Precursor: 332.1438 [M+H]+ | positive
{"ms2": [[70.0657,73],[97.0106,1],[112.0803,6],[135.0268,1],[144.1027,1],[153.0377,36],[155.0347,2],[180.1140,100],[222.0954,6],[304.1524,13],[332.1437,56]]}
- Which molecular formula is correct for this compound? C17H21N3O2S
- Canonical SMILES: O=C(CCCc1cccs1)N1CCCC1c1noc(C2CC2)n1
- Instrument: Bruker timsTOF Pro 2
- Collision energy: 20 eV
- Collision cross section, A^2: 171.8
